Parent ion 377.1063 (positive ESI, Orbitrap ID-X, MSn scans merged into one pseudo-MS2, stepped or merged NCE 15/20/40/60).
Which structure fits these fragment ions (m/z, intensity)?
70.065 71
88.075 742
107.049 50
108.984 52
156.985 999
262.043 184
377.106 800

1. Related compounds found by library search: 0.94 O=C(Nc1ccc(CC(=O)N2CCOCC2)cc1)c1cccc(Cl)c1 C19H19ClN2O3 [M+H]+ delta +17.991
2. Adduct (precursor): [M+H]+
3. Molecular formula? C19H18ClFN2O3
4. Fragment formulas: 262.043 C14H10ClFNO+, 156.985 C7H3ClFO+, 88.075 C4H10NO+
5. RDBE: 11
6. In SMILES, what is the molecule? O=C(Nc1ccc(CC(=O)N2CCOCC2)cc1)c1ccc(F)cc1Cl
